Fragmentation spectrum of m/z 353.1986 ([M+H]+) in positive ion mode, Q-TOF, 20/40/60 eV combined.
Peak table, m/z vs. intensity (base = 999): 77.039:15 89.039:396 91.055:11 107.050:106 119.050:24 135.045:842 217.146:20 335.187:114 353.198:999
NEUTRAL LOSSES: H2O (water) to 335.187
FORMULA: C20H24N4O2
SMILES: O=C(c1cccc(CO)c1)N1CC(c2nc(C3CC3)n[nH]2)C(C2CC2)C1
NAME: {3-[(3R,4R)-3-cyclopropyl-4-(3-cyclopropyl-1H-1,2,4-triazol-5-yl)pyrrolidine-1-carbonyl]phenyl}methanol
